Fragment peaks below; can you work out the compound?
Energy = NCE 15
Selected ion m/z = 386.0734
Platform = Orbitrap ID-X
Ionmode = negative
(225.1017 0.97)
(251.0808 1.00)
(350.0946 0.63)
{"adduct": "[M+Cl]-", "formula": "C19H17N3O2S", "groups": "amide; urea; benzene ring; thiophene", "smiles": "Cc1ccccc1C(=O)Nc1ccccc1NC(=O)Nc1cccs1"}
